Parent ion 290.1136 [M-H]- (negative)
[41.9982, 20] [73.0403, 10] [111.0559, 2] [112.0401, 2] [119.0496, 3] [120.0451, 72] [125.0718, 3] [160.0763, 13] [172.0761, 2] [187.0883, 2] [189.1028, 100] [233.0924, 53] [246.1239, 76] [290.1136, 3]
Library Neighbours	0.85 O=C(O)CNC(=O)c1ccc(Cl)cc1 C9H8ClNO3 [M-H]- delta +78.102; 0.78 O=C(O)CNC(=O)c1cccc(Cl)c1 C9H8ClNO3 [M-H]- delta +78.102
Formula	C14H17N3O4
Precursor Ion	C14H16N3O4-
Neutral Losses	CO2 (carbon dioxide) to 246.1239
Class	Carboxylic acids and derivatives
Smiles	C1C(NC(=O)c2ccccc2)CN(C(=O)CN)C1C(=O)O
Name	Danegaptide
Instrument	Orbitrap ID-X
Collision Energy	30% (normalized)
